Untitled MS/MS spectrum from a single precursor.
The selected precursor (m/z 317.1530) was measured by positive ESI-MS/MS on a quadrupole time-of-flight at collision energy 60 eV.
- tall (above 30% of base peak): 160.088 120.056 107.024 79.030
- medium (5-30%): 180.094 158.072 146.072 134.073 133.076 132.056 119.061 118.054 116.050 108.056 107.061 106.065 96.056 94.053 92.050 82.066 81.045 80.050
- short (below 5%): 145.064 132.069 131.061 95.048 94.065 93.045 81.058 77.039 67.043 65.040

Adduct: [M+H]+
Neutral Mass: 316.1448
Precursor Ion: C15H18FN6O+
Fragments: 146.072 C8H8N3+, 133.076 C8H9N2+, 132.056 C7H6N3+, 107.024 C5H3N2O+, 82.066 C5H8N+
Formula: C15H17FN6O
Rdbe: 10
Groups: amide, aniline nitrogen, pyrrolidine, pyrimidine
Smiles: CN(CC1CC(F)CN1c1ccncn1)C(=O)c1cncnc1
Name: N-{[(2S,4S)-4-fluoro-1-(pyrimidin-4-yl)pyrrolidin-2-yl]methyl}-N-methylpyrimidine-5-carboxamide
